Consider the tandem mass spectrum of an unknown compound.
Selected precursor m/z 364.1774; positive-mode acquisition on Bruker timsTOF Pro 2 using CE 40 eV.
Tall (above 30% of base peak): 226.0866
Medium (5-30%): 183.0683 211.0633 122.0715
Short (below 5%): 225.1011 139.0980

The [M+H]+ assignment implies a neutral mass of 364.1774 - 1.0073 = 363.1701 Da.
Mass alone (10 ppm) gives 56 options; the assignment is C20H21N5O2, error +1.6 ppm, RDBE 13.
Given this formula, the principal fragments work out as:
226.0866 C14H12NO2+, loss of C6H10N4
211.0633 C11H7N4O+, loss of C9H15NO
183.0683 C10H7N4+, loss of C10H15NO2
122.0715 C6H8N3+, loss of C14H14N2O2
Record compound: 2-[(3-methoxyphenyl)amino]-N-{5H,6H,7H,8H-[1,2,4]triazolo[1,5-a]pyridin-6-yl}benzamide [C20H21N5O2] COc1cccc(Nc2ccccc2C(=O)NC2CCc3ncnn3C2)c1
